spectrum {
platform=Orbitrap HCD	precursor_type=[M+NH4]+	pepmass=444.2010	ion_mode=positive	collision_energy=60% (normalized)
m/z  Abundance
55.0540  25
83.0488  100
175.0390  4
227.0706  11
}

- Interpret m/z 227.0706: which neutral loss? C10H19NO4
- Molecular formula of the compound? C24H26O7
- Class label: Phenylpropanoids and polyketides > Coumarins and derivatives > Pyranocoumarins
- Structure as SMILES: CC(C)=CC(=O)OC1c2c(ccc3ccc(=O)oc23)OC(C)(C)C1OC(=O)C=C(C)C
- Name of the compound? [8,8-dimethyl-9-(3-methylbut-2-enoyloxy)-2-oxo-9,10-dihydropyrano[2,3-f]chromen-10-yl] 3-methylbut-2-enoate
- Known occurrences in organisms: Glehnia littoralis
